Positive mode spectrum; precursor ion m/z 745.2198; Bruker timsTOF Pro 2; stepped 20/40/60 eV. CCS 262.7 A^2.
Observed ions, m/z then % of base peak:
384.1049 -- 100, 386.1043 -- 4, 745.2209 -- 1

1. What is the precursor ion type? [2M+Na]+
2. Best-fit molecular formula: C19H20FNO3S
